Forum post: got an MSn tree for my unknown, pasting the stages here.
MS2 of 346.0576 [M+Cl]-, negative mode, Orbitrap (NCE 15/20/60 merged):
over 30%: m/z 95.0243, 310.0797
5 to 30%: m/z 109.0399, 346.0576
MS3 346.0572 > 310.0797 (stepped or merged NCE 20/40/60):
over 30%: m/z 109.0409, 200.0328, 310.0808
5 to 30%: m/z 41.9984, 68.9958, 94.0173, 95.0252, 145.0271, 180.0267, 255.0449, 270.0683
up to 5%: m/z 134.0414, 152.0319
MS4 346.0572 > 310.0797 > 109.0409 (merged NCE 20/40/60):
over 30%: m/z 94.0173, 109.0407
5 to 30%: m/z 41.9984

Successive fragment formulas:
C14H12ClF3N3O2- -(ClH)-> C14H11F3N3O2- -(C9H6F3NO)-> C5H5N2O-
Q: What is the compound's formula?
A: C14H12F3N3O2
Q: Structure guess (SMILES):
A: COc1ncc(C(=O)NCc2ccccc2C(F)(F)F)cn1
Q: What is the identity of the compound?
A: 2-METHOXY-N-{[2-(TRIFLUOROMETHYL)PHENYL]METHYL}PYRIMIDINE-5-CARBOXAMIDE
